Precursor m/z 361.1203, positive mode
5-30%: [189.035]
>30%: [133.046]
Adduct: [M+H]+
Formula: C18H17FN2O5
Precursor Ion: C18H18FN2O5+
Fragments: 189.035 C11H6FO2+, 133.046 C9H6F+
Smiles: COC(=O)CC1C(=O)NCCN1C(=O)c1ccc(-c2ccc(F)cc2)o1
Instrument: Bruker timsTOF Pro 2
Collision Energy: 60 eV
Ccs: 182.9
